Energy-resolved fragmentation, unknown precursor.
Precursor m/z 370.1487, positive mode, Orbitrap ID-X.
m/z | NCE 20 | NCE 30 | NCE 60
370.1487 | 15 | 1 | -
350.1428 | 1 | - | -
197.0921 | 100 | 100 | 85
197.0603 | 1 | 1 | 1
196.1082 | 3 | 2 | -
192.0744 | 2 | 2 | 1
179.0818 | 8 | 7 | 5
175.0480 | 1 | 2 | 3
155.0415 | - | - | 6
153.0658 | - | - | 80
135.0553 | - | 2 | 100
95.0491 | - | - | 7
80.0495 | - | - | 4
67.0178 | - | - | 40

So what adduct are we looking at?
[M+H]+
Identify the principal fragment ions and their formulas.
153.0658 C7H9N2O2+, 135.0553 C7H7N2O+, 67.0178 C4H3O+
Predicted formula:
C16H18F3N5O2
Inferred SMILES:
CC1Cc2c(C(=O)N3CCc4[nH]nc(C(F)(F)F)c4C3)n[nH]c2C(C)O1
